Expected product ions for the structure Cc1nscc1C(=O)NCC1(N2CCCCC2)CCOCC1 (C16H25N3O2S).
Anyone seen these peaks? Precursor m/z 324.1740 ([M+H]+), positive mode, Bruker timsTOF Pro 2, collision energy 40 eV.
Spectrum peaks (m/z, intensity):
strong (>30%): 126.001 86.097 97.065
medium (5-30%): 96.081
weak (<5%): 209.075 143.028 239.084 79.054 84.974 69.070
